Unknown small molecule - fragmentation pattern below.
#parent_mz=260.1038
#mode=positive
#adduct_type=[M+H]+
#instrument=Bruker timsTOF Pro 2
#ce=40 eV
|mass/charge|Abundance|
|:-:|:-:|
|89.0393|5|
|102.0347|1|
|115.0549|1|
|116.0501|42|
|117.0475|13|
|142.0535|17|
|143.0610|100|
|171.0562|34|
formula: C13H13N3O3
smiles: CC(NC(=O)c1cccc(-n2cccn2)c1)C(=O)O
